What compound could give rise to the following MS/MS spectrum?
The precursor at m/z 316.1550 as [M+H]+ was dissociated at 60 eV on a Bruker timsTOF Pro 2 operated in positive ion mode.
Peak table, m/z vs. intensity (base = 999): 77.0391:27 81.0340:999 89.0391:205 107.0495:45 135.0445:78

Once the [M+H]+ adduct is accounted for, M = 316.1550 - 1.0073 = 315.1477 Da.
Candidates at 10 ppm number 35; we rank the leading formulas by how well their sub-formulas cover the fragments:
C11H21N7O2S -0.1 ppm, 100%
C15H22FNO5 -1.5 ppm, 100%
C18H21NO4 +2.1 ppm, 100%
C13H22ClN5O2 +4.8 ppm, 100%
Rather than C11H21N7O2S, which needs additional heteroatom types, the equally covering C18H21NO4 is selected (+2.1 ppm, RDBE 9).
Main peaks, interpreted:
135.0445 C8H7O2+, loss of C10H15NO2
107.0495 C7H7O+, loss of C11H15NO3
89.0391 C7H5+, loss of C11H17NO4
81.0340 C5H5O+, loss of C13H17NO3
These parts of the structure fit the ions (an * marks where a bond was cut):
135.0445 *C(=O)c1ccc(CO)cc1
107.0495 *c1ccc(CO)cc1
89.0391 *Cc1ccc(*)cc1
81.0340 *Cc1ccco1
Verdict: O=C(c1ccc(CO)cc1)N(Cc1ccco1)CC1CCCO1 (formula C18H21NO4).
